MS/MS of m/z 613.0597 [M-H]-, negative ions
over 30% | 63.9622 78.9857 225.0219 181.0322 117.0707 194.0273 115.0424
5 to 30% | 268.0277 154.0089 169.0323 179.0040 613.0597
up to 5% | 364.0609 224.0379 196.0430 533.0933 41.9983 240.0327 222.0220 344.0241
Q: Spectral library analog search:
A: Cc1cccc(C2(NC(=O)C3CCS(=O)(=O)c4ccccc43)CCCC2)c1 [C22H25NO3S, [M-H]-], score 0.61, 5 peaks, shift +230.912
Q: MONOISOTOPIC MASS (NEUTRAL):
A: 614.0681
Q: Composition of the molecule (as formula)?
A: C29H24Cl2N2O7S
Q: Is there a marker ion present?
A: 41.9983 = cyanate
Q: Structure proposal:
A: CS(=O)(=O)c1cccc(CC(NC(=O)c2c(Cl)cc3c(c2Cl)CCN(C(=O)c2ccc4ccoc4c2)C3)C(=O)O)c1
Q: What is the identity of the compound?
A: Lifitegrast
Q: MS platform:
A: Orbitrap ID-X, MSn scans merged into one pseudo-MS2
Q: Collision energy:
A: NCE 20/30/40/60 merged
